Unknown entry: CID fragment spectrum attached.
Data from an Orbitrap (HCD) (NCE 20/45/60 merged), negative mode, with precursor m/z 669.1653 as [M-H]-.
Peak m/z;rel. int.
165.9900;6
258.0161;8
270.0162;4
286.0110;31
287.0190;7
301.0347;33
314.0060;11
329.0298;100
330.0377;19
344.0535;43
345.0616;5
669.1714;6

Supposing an [M-H]- ion, M works out to 669.1653 + 1.0073 = 670.1726 Da.
We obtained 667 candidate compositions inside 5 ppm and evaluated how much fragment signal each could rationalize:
C23H30ClF3N8O10 0.0 ppm, 100%
C37H26F4N2O6 -0.2 ppm, 100%
C29H34O18 -2.9 ppm, 100%
Parsimony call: C29H34O18 (-2.9 ppm, RDBE 13) beats C37H26F4N2O6, which covers the fragments equally but needs more heteroatom kinds.
Sub-formulas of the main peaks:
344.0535 C17H12O8-, loss of C12H21O10
330.0377 C16H10O8-, loss of C13H23O10
329.0298 C16H9O8-, loss of C13H24O10
301.0347 C15H9O7-, loss of C14H24O11
287.0190 C14H7O7-, loss of C15H26O11
286.0110 C14H6O7-, loss of C15H27O11
258.0161 C13H6O6-, loss of C16H27O12
Anyone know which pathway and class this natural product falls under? Shikimates and Phenylpropanoids; Flavonoids; Flavonols
Has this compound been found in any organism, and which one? Paeonia tenuifolia
The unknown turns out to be Limocitrin 3-O-sophoroside; its formula is C29H34O18 and its SMILES is COc1cc(-c2oc3c(OC)c(O)cc(O)c3c(=O)c2OC2OC(CO)C(O)C(O)C2OC2OC(CO)C(O)C(O)C2O)ccc1O.
The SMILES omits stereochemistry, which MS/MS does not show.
